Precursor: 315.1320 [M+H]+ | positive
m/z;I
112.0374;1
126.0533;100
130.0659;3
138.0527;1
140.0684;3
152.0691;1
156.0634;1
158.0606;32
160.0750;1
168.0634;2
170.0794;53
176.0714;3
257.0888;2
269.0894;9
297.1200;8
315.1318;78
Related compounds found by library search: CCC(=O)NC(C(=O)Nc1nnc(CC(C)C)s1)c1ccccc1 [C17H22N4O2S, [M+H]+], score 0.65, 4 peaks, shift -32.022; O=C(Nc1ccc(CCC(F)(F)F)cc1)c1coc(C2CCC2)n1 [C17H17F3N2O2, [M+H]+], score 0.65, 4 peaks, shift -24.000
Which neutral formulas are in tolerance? C15H17F3N2O2 (+1.6 ppm), C11H19N6O3P (-2.9 ppm), C14H19FN2O5 (-9.8 ppm); 47 CHNOPSFCl formulas within 10 ppm
So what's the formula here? C15H17F3N2O2
Main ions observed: 297.1200 C15H16F3N2O+, 269.0894 C13H12F3N2O+, 170.0794 C6H11F3NO+, 158.0606 C10H8NO+, 130.0659 C6H9FNO+, 126.0533 C4H7F3N+
Putative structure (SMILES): OCCCN(Cc1cc(-c2ccccc2)no1)CC(F)(F)F
MS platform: Bruker timsTOF Pro 2
Collision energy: 20 eV
CCS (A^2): 170.5
